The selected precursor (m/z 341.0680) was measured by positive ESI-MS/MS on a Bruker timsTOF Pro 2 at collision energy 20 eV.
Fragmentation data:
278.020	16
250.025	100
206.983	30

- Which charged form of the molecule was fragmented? [M+H]+
- Molecular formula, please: C13H13ClF4N2O2
- Key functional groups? amide, benzene ring, trifluoromethyl, aryl chloride
- What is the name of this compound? 2-{[3-chloro-5-(trifluoromethyl)phenyl]formamido}-N-(2-fluoroethyl)propanamide
- Suggested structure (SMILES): c1(C(F)(F)F)cc(Cl)cc(C(=O)NC(C)C(=O)NCCF)c1
